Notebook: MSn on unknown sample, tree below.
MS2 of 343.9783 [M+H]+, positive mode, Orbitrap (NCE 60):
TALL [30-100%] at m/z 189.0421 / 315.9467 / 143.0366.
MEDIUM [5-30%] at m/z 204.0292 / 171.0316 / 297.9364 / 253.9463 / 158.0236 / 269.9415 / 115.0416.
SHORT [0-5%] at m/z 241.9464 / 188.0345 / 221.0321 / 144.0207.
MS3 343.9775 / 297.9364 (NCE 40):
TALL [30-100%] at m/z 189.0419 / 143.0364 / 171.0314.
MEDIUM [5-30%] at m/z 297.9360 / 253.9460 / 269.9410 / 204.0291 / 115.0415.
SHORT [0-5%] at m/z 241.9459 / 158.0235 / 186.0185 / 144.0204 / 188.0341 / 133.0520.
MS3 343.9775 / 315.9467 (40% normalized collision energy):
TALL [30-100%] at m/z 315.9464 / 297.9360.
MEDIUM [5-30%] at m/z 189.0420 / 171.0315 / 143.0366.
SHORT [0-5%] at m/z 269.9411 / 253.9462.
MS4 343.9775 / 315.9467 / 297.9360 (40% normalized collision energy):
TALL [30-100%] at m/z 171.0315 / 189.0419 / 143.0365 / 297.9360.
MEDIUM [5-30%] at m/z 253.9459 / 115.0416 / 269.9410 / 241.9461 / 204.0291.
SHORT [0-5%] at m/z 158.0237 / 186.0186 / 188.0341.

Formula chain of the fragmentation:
C12H11INO3+, minus C2H6O gives C10H5INO2+
C12H11INO3+, minus C2H4 gives C10H7INO3+, minus H2O gives C10H5INO2+
{"formula": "C12H10INO3", "smiles": "CCOC(=O)c1c[nH]c2c(I)cccc2c1=O"}
